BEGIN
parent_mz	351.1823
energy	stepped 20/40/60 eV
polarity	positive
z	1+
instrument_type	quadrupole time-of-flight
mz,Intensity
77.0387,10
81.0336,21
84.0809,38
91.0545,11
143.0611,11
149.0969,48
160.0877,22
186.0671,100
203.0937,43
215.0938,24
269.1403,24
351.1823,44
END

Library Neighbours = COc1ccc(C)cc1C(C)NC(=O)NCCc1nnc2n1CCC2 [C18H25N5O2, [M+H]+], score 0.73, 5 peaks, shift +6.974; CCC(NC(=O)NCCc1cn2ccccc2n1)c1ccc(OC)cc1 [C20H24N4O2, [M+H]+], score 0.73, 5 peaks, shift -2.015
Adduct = [M+H]+
Formula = C20H22N4O2
Fragments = 203.0937 C10H11N4O+; 186.0671 C10H8N3O+; 149.0969 C10H13O+
Diagnostic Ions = 84.0809 = tetrahydropyridinium (piperidine type); 77.0387 = phenyl
Smiles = CC1CCN(C(=O)Nc2ccn(-c3ccccc3)n2)C(c2ccco2)C1
